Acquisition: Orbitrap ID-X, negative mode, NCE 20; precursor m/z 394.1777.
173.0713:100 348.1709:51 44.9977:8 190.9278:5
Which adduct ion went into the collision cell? [M+HCOO]-
Chemical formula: C21H23N3O2
Which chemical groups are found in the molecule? amide; benzene ring
What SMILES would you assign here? CCCCc1ccc(NC(=O)Cc2nn(C)c(=O)c3ccccc23)cc1
